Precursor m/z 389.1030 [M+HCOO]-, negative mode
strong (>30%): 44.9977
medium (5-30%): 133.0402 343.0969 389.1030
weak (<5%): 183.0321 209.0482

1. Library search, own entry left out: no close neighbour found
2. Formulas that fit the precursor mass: C12H14F2N6O4 (+1.0 ppm), C8H19ClFN8O2P (+2.0 ppm), C17H17ClN4O2 (+2.3 ppm), C12H18Cl2N8 (+4.8 ppm), C11H18F2N2O8 (+4.9 ppm); 49 CHNOPSFCl formulas within 5 ppm
3. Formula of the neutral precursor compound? C17H17ClN4O2
4. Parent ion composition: C18H18ClN4O4-
5. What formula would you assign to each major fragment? 343.0969 C17H16ClN4O2-, 209.0482 C10H10ClN2O-, 133.0402 C7H5N2O-
6. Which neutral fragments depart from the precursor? CH2O2 (formic acid from the adduct) to 343.0969
7. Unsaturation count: 11
8. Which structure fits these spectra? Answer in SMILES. O=C(NCCn1cc(-c2ccoc2)cn1)NCc1ccc(Cl)cc1
9. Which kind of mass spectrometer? Orbitrap ID-X
10. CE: NCE 15
